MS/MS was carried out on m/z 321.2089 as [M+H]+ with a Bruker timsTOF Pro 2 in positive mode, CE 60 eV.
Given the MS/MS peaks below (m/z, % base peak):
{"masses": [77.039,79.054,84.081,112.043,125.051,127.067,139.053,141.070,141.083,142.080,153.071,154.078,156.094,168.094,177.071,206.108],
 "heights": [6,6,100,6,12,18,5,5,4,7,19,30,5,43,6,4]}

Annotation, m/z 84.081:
C5H10N+
Which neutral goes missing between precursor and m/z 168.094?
C9H15NO
What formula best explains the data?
C17H25FN4O
Canonical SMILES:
CCc1ncnc(N2CC3COCC3(CN3CCCC3)C2)c1F
